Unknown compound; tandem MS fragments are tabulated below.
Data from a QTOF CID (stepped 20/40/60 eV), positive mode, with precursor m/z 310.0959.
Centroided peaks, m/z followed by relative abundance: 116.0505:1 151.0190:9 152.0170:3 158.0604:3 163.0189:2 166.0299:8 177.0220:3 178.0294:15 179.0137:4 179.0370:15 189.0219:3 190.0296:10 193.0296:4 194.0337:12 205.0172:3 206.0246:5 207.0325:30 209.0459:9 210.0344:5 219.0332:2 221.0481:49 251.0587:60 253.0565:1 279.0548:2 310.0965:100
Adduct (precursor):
[M+H]+
Monoisotopic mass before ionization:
309.0880
Report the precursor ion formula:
C14H17ClN3O3+
Fragment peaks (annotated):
251.0587 C12H12ClN2O2+, 221.0481 C11H10ClN2O+, 209.0459 C10H10ClN2O+, 207.0325 C10H8ClN2O+, 179.0370 C9H8ClN2+
Can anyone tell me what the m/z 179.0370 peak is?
C9H8ClN2+
What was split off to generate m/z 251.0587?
C2H5NO
So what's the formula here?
C14H16ClN3O3
What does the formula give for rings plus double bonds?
8
Which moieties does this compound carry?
amide; alcohol; methoxy; aniline nitrogen; benzene ring; pyridine; aryl chloride
Deduced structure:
CNC(=O)C(O)CNc1c(Cl)cnc2ccc(OC)cc12
